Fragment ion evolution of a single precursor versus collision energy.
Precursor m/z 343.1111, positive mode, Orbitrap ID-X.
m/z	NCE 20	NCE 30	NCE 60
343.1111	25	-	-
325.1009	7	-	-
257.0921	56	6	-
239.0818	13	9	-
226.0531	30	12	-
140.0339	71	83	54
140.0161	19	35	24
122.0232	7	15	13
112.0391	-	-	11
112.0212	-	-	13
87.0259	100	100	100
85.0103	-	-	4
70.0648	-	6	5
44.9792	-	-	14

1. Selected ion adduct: [M+H]+
2. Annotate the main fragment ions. 257.0921 C14H13N2O3+, 239.0818 C14H11N2O2+, 122.0232 C6H4NO2+, 87.0259 C4H7S+, 44.9792 CHS+
3. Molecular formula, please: C18H18N2O3S
4. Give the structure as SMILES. CC(=O)c1cccc(NC(=O)c2cccnc2OC2CCSC2)c1
